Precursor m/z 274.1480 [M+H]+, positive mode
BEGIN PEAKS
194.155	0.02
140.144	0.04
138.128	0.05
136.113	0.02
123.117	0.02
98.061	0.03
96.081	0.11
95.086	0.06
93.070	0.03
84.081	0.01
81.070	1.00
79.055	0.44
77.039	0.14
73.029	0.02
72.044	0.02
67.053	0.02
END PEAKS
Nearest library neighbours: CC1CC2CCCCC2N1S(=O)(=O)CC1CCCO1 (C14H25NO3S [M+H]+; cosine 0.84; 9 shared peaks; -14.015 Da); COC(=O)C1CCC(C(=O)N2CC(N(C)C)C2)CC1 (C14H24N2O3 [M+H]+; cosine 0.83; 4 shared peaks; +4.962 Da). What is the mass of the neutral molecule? 273.1399. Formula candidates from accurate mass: C13H23NO3S (+3.1 ppm), C11H20FN5S (-5.9 ppm), C14H16FN5 (+6.4 ppm); 9 CHNOPSFCl formulas within 10 ppm. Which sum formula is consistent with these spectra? C13H23NO3S. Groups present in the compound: amide, sulfone, pyrrolidine. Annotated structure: CC1CC2CCCCC2N1C(=O)CCS(C)(=O)=O. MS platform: Bruker timsTOF Pro 2. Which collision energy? 60 eV. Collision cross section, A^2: 162.6.
